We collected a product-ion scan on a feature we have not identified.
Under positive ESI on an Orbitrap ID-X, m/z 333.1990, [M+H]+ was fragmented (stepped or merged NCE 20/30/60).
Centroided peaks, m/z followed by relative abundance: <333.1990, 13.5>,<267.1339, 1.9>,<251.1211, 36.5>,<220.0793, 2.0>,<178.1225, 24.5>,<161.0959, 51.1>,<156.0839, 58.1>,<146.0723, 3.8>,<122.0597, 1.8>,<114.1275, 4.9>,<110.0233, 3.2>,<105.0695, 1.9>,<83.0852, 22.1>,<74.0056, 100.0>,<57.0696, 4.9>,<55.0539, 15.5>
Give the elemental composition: C19H28N2OS
Annotation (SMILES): CN(C(=S)NC(=O)c1ccc(C(C)(C)C)cc1)C1CCCCC1
